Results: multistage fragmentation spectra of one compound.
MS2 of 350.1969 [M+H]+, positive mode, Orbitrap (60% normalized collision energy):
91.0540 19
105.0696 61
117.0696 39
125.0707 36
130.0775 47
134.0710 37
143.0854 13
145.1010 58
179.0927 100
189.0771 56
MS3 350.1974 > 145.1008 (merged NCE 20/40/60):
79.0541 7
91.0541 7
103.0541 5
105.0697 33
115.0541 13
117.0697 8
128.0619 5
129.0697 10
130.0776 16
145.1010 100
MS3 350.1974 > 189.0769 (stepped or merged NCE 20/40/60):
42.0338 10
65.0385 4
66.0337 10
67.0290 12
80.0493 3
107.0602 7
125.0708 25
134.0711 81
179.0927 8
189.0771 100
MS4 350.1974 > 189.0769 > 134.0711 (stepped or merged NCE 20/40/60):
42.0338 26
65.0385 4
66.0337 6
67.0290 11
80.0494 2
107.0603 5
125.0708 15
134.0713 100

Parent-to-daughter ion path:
C20H24N5O+ -(C9H11N5O)-> C11H13+
C20H24N5O+ -(C11H15N)-> C9H9N4O+ -(C2HNO)-> C7H8N3+
formula	C20H23N5O
smiles	Cc1cc(C)n2nc(CC(=O)N3CCCC3c3ccccc3C)nc2n1
